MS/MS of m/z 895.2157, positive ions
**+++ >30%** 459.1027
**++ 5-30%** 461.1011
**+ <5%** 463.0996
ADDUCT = [2M+Na]+
FORMULA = C20H24N2O5S2
INSTRUMENT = Bruker timsTOF Pro 2
COLLISION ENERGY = 20 eV
CCS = 285.6
